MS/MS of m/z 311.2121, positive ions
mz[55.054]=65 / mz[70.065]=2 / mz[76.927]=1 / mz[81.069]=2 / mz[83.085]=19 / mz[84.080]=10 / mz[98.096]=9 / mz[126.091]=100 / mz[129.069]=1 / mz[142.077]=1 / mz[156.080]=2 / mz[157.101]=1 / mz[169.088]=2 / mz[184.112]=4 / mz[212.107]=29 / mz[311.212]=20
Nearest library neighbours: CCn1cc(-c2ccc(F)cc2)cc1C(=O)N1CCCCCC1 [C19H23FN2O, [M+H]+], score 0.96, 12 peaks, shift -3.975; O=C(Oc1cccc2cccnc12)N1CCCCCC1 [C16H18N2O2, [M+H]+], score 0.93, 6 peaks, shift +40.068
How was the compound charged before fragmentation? [M+H]+
Formula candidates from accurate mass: C20H26N2O (+1.0 ppm), C12H30N4O3S (+3.1 ppm), C10H27FN8S (-4.9 ppm), C19H31ClO (-4.9 ppm); 8 CHNOPSFCl formulas within 5 ppm
What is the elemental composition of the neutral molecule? C20H26N2O
Ion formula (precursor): C20H27N2O+
Neutral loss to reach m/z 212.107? C6H13N
Q: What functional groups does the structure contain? amide, benzene ring, piperidine
Any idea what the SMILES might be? c1c(-c2ccc(C)cc2)cc(C(=O)N2CCCC(C)C2)n1CC
So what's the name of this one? 1-[1-ETHYL-4-(4-METHYLPHENYL)-1H-PYRROLE-2-CARBONYL]-3-METHYLPIPERIDINE
MS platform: Orbitrap ID-X
Energy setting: stepped or merged NCE 20/30/60
